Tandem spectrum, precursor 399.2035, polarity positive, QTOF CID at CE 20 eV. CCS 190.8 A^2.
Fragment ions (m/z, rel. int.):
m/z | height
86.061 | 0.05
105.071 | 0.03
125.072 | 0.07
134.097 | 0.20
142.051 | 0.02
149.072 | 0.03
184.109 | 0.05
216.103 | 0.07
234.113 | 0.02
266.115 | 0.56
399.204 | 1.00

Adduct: [M+H]+
Neutral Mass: 398.1954
Formula: C21H26N4O4
Smiles: CCc1nnc(C2CC(O)CN2C(=O)C2CC(=O)N(CCc3ccccc3)C2)o1
